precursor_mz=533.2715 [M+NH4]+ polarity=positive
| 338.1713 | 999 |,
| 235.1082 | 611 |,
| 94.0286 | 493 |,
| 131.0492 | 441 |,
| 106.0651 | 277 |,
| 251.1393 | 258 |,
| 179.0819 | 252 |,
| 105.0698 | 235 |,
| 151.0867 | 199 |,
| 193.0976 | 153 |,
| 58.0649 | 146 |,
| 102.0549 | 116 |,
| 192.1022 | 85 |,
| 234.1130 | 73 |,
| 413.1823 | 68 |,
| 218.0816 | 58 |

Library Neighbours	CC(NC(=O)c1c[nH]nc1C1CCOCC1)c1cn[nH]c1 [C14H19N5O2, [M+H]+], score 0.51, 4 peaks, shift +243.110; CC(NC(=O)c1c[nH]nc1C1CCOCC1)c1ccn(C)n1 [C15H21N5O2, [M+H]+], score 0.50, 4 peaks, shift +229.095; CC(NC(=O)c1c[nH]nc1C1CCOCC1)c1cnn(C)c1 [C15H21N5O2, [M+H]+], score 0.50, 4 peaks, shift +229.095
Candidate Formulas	C25H33N5O7 (-0.6 ppm), C15H37ClF3N9O3S (-0.8 ppm), C24H28F3N9O (+1.5 ppm), C18H39ClN7O6P (-2.2 ppm), C28H32F3N3O3 (-3.7 ppm); 119 CHNOPSFCl formulas within 5 ppm
Formula	C25H33N5O7
Fragments	338.1713 C16H24N3O5+, 251.1393 C13H19N2O3+, 235.1082 C12H15N2O3+, 179.0819 C9H11N2O2+, 131.0492 C9H7O+, 106.0651 C7H8N+, 105.0698 C8H9+, 94.0286 C5H4NO+
Smiles	CCC(NC(=O)CC(NC(=O)C(CO)NC(=O)C(CC)NC(=O)c1ccc[nH]1)c1ccccc1)C(=O)O
Name	Asterinin D
Main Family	Asteraceae
Instrument	Orbitrap ID-X
Collision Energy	merged NCE 20/30/60
